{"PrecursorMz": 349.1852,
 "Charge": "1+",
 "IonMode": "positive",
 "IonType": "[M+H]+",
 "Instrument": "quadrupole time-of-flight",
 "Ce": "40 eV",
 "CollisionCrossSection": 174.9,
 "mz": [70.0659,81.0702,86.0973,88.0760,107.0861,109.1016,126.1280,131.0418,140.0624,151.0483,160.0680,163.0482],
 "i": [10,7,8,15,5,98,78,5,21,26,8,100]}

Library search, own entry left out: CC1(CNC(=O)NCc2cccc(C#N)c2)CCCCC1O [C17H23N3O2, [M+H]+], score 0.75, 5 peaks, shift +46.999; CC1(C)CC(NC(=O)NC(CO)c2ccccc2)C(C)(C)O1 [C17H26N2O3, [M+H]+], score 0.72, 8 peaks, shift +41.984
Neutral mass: 348.1773
Candidate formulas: C15H23F3N4O2 (+1.8 ppm), C13H28F3N2O3P (-3.0 ppm), C12H27F3N4O2S (-7.9 ppm); 43 CHNOPSFCl formulas within 10 ppm
What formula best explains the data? C15H23F3N4O2
Canonical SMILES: CC1(C)CC(NC(=O)NCc2cn(C)nc2C(F)(F)F)C(C)(C)O1
